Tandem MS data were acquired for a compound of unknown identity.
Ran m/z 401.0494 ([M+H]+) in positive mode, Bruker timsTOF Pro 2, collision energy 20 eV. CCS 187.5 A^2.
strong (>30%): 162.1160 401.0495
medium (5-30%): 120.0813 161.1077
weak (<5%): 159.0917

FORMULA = C17H18Cl2N2O3S
SMILES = COc1c(S(=O)(=O)N2CCN(c3ccccc3)CC2)ccc(Cl)c1Cl
